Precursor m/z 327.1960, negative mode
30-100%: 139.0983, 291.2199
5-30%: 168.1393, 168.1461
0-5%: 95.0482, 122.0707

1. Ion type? [M+Cl]-
2. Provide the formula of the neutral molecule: C16H28N4O
3. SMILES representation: Cc1nc(CCCNC(=O)C2CCC(C(C)C)CC2)n[nH]1
4. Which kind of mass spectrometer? Bruker timsTOF Pro 2
5. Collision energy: 40 eV
6. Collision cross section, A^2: 187.7
